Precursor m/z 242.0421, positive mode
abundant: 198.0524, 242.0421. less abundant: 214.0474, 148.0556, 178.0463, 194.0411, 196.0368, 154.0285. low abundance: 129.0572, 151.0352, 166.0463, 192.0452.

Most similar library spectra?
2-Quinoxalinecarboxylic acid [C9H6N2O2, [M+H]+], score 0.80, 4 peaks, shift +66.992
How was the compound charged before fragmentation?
[M+H]+
Candidate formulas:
C11H6F3NO2 (-1.0 ppm), C7H12ClNO6 (-2.0 ppm), C8H13ClFNO2S (+3.6 ppm), C7H16NO2PS2 (-4.9 ppm); 11 CHNOPSFCl formulas within 5 ppm
Chemical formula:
C11H6F3NO2
Exercise: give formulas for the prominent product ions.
214.0474 C10H7F3NO+, 198.0524 C10H7F3N+, 196.0368 C10H5F3N+, 194.0411 C10H6F2NO+, 178.0463 C10H6F2N+, 154.0285 C10H4NO+, 129.0572 C9H7N+
Predicted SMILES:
O=C(O)c1cnc2ccccc2c1C(F)(F)F
What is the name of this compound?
4-(trifluoromethyl)quinoline-3-carboxylic Acid
MS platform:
Orbitrap ID-X
Which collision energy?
NCE 45
